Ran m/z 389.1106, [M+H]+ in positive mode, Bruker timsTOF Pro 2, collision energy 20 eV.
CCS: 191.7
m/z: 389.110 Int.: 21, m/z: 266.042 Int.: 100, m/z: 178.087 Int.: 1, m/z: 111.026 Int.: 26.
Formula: C18H20N4O2S2
Fragments: 266.042 C11H12N3OS2+; 111.026 C6H7S+
Smiles: COc1ccccc1NC(=O)C(C)Sc1nncn1CCc1cccs1
